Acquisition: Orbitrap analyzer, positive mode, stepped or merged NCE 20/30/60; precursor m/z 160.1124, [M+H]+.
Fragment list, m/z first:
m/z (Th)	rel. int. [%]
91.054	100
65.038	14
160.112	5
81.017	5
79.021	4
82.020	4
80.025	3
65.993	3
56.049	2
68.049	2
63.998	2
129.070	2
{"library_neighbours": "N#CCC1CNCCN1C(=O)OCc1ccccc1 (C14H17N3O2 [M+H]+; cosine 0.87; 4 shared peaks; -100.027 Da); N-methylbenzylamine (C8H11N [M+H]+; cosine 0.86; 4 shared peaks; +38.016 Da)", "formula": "C11H13N", "fragments": "91.054 C7H7+, 65.038 C5H5+", "class": "Benzenoids > Benzene and substituted derivatives > Phenylmethylamines", "smiles": "C#CCN(C)Cc1ccccc1", "name": "pargyline"}
